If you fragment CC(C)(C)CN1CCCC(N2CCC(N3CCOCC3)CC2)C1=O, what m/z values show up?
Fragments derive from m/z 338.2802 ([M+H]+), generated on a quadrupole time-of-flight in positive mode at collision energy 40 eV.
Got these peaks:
mass=70.0657;height=0.037 C4H8N+ | mass=82.0657;height=0.077 C5H8N+ | mass=84.0813;height=0.156 C5H10N+ | mass=124.1125;height=0.069 C8H14N+ | mass=127.0869;height=0.023 C6H11N2O+ | mass=136.1123;height=0.344 C9H14N+ | mass=138.1283;height=0.154 C9H16N+ | mass=140.1438;height=1.000 C9H18N+ | mass=142.1594;height=0.308 C9H20N+ | mass=169.1704;height=0.051 C10H21N2+ | mass=180.1755;height=0.028 C12H22N+ | mass=197.1654;height=0.770 C11H21N2O+ | mass=221.2017;height=0.046 C14H25N2+ | mass=223.2174;height=0.171 C14H27N2+ | mass=251.2124;height=0.918 C15H27N2O+ | mass=338.2804;height=0.067 C19H36N3O2+
